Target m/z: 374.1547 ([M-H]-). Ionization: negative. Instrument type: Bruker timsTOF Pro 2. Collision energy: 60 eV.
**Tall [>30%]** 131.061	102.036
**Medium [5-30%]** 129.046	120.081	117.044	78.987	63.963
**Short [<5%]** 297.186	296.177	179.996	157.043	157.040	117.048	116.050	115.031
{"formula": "C19H25N3O3S", "groups": "amide; aniline nitrogen; nitrile; sulfonamide; benzene ring", "smiles": "CC(NC(=O)CN(c1cccc(C#N)c1)S(C)(=O)=O)C1CC2CCC1C2"}
